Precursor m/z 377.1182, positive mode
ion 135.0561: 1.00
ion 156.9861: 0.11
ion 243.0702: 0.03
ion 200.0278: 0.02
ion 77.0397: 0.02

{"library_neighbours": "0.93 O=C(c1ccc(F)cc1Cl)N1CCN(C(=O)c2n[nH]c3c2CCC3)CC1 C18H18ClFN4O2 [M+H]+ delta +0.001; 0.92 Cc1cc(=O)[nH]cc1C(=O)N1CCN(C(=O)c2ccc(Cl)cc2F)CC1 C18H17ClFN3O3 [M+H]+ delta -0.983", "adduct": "[M+H]+", "candidate_formulas": "C21H19F3OS (+0.1 ppm), C18H18ClFN4O2 (+1.8 ppm), C15H24N2O5S2 (-4.6 ppm), C19H21FN2OS2 (+7.9 ppm); 133 CHNOPSFCl formulas within 10 ppm", "formula": "C18H18ClFN4O2", "fragments": "156.9861 C7H3ClFO+", "groups": "amide; benzene ring; piperazine; pyrazole; aryl fluoride; aryl chloride", "smiles": "O=C(c1n[nH]c2c1CCC2)N1CCN(C(=O)c2c(F)cccc2Cl)CC1", "instrument": "Bruker timsTOF Pro 2", "collision_energy": "40 eV", "ccs": "185.6"}
